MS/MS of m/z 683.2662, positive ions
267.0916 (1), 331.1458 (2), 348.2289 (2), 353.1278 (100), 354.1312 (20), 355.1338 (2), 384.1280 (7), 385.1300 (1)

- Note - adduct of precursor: [2M+Na]+
- What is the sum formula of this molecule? C18H19FN2O3
- Which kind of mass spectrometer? Bruker timsTOF Pro 2
- CE: 20/40/60 eV combined
- CCS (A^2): 247.0
